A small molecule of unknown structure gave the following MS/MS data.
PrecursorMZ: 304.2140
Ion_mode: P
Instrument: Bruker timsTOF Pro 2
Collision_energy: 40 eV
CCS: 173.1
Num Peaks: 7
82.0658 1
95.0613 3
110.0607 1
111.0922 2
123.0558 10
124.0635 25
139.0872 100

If [M+H]+ is correct, the neutral compound is 304.2140 - 1.0073 = 303.2067 Da.
Q: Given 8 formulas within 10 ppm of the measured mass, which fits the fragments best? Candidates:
C13H26FN5O2 -1.1 ppm, 93%
C16H25N5O +2.7 ppm, 100%
C14H30N3O2P -2.8 ppm, 93%
C13H29N5OS -8.4 ppm, 93%
C16H25N5O is favoured by the fragmentation data (+2.7 ppm; RDBE 7).
Top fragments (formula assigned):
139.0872 C7H11N2O+, loss of C9H15N3
123.0558 C6H7N2O+, loss of C10H19N3
The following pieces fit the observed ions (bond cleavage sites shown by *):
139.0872 *Cc1c(C)nn(C)c1OC
123.0558 *c1c(C)nn(C)c1OC
Candidate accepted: COc1c(CN2CCCC(n3cc(C)cn3)C2)c(C)nn1C, C16H25N5O.
